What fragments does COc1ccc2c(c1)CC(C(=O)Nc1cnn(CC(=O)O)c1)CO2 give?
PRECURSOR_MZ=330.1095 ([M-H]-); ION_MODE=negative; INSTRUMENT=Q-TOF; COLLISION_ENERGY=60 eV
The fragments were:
intense | 93.034 [C6H5O-] / 121.029 [C7H5O2-] / 134.037 [C6H4N3O-] / 147.045 [C9H7O2-] / 148.053 [C7H6N3O-] / 161.024 / 162.032 [C7H4N3O2-]
moderate | 160.017 [C7H2N3O2-]
Ion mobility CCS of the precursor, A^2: 172.8
